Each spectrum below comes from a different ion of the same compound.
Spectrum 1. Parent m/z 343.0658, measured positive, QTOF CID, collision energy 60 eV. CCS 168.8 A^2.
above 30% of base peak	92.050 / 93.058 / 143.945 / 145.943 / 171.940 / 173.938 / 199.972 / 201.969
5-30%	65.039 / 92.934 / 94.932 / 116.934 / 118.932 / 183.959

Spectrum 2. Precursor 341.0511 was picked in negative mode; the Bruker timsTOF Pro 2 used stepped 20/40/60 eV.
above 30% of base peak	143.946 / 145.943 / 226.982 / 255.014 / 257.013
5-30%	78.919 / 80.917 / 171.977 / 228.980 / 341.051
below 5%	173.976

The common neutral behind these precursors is 342.0585 from 343.0658 as [M+H]+; 342.0584 from 341.0511 as [M-H]-.
FORMULA: C14H19BrN2O3
FRAGMENTS: from the [M+H]+ precursor, 199.972 C7H7BrNO+, 171.940 C5H3BrNO+, 143.945 C4H3BrN+, 93.058 C6H7N+, 92.050 C6H6N+
SMILES: CCn1cc(Br)cc1C(=O)N(CC(C)C(=O)O)C1CC1
